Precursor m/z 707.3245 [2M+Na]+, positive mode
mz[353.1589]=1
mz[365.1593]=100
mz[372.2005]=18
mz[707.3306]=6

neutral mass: 342.1692
formula: C18H22N4O3
instrument: Bruker timsTOF Pro 2
collision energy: 20/40/60 eV combined
ccs: 264.0
